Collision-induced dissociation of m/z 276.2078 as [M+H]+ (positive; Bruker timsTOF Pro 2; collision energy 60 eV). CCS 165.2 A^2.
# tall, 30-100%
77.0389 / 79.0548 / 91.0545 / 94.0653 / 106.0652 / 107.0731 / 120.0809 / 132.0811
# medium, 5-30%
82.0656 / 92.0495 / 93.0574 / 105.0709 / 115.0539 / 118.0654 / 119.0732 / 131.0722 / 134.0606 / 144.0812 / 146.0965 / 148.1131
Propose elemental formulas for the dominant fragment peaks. 132.0811 C9H10N+; 120.0809 C8H10N+; 107.0731 C7H9N+; 106.0652 C7H8N+; 94.0653 C6H8N+; 91.0545 C7H7+; 79.0548 C6H7+; 77.0389 C6H5+
Deduce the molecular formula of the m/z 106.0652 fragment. C7H8N+
Molecular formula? C16H25N3O
Suggested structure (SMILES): CNC(=O)c1ccc(C2CCCCN2CC2CC2)n1C
